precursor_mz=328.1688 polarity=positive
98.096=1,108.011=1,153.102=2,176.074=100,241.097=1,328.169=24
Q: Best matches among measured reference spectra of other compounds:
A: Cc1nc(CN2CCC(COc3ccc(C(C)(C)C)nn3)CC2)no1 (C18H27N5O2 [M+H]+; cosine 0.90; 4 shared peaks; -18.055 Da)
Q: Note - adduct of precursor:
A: [M+H]+
Q: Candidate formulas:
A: C13H27F2N3S2 (+0.2 ppm), C15H25N3O3S (-0.4 ppm), C13H19F2N7O (-1.2 ppm), C15H28ClF2NS (+4.9 ppm); 18 CHNOPSFCl formulas within 5 ppm
Q: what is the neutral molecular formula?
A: C15H25N3O3S
Q: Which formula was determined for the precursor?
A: C15H26N3O3S+
Q: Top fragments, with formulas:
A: 176.074 C7H14NO2S+
Q: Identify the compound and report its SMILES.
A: c1(=O)ccc(C(C)(C)C)nn1CC1CCN(S(C)(=O)=O)CC1
Q: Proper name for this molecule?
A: 6-tert-butyl-2-[(1-methanesulfonylpiperidin-4-yl)methyl]-2,3-dihydropyridazin-3-one
Q: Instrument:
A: Orbitrap ID-X
Q: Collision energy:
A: NCE 30%
